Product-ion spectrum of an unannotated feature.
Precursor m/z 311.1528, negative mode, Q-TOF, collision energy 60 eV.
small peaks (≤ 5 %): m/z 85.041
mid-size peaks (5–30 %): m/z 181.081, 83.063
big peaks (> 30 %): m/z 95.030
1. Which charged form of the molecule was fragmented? [M+HCOO]-
2. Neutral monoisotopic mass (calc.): 266.1543
3. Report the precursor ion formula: C14H20FN4O3-
4. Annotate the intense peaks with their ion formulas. 95.030 C6H4F-; 83.063 C4H7N2-
5. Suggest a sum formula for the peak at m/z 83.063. C4H7N2-
6. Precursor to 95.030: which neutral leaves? C8H16N4O3
7. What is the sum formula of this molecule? C13H19FN4O
8. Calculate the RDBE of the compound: 6
9. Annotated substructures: amide, guanidine, benzene ring, aryl fluoride
10. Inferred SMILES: CC(C)NC(N)=NCCNC(=O)c1ccc(F)cc1
